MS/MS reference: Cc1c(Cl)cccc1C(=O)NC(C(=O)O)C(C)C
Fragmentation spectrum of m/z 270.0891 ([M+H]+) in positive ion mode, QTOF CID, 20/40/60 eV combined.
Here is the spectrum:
153.0113:999 125.0161:622 89.0392:137 99.0004:88 90.0467:47
CCS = 160.3
